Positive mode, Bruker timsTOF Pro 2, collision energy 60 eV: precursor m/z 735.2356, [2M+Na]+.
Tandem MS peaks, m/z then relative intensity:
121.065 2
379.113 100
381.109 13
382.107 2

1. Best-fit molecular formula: C16H24N2O3S2
2. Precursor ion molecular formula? C32H48N4NaO6S4+
3. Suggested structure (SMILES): O=C(C1CCN(S(=O)(=O)c2cccs2)CC1)N1CCCCCC1
